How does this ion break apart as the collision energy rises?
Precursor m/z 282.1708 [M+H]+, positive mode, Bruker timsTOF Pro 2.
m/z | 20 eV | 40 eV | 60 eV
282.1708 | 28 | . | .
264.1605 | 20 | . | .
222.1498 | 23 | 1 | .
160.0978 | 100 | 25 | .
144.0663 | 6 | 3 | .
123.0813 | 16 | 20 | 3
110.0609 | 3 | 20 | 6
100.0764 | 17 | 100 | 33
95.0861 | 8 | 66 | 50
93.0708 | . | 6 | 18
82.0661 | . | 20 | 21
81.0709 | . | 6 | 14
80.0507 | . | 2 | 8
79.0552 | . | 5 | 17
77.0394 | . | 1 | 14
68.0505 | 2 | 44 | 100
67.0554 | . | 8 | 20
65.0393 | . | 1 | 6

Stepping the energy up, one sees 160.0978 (C7H14NO3+) lose its lead to 68.0505 (C4H6N+).
Suggest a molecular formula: C15H23NO4. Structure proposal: C1C(OC)CN(C(=O)CC2=CCCCC2)C1CC(=O)O.
